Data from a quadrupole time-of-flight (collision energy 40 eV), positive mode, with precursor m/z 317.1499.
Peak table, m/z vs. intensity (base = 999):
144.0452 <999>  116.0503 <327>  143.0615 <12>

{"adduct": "[M+H]+", "formula": "C17H20N2O4", "fragments": "144.0452 C9H6NO+; 116.0503 C8H6N+", "smiles": "O=C(O)CCN(C(=O)c1ccc2[nH]ccc2c1)C1CCOCC1", "name": "3-[1-(1H-indol-5-yl)-N-(oxan-4-yl)formamido]propanoic acid"}
